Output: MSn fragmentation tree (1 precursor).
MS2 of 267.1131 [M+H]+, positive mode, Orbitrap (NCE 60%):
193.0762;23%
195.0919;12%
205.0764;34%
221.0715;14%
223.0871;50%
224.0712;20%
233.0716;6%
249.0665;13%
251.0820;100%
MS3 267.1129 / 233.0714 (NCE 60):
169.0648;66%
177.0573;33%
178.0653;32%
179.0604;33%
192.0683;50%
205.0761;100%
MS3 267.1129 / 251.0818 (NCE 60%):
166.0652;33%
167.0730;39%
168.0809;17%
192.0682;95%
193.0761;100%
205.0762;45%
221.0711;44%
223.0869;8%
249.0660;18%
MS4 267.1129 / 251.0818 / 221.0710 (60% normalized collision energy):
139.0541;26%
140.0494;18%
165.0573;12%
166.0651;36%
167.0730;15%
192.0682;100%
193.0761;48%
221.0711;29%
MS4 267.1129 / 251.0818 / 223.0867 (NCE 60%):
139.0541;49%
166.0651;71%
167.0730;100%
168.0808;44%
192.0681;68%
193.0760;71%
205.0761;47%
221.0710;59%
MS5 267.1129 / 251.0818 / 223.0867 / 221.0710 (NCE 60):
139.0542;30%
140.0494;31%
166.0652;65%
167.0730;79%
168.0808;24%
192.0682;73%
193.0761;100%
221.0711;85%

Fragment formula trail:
C16H15N2O2+, minus CH6O gives C15H9N2O+
C16H15N2O2+, minus CH4 gives C15H11N2O2+, minus CH2O gives C14H9N2O+
C16H15N2O2+, minus CH4 gives C15H11N2O2+, minus CO gives C14H11N2O+, minus H2 gives C14H9N2O+
Q: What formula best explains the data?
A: C16H14N2O2
Q: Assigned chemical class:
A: Benzene and substituted derivatives
Q: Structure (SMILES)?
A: COc1ccc(C=C(C#N)c2cccnc2)cc1OC
